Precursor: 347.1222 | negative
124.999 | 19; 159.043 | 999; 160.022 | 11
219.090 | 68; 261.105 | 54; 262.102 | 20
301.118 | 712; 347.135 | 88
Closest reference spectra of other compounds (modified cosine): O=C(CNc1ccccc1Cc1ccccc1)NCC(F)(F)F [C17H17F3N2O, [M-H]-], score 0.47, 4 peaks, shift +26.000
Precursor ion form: [M+HCOO]-
Write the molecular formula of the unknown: C14H17F3N2O2
Parent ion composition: C15H18F3N2O4-
What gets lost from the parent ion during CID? CH2O2 (formic acid from the adduct) to 301.118
Proposed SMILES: C1(NC(=O)Cc2ccccc2C(F)(F)F)CNCC1OC
MS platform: Bruker timsTOF Pro 2
CE: 20 eV
Collision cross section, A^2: 174.2
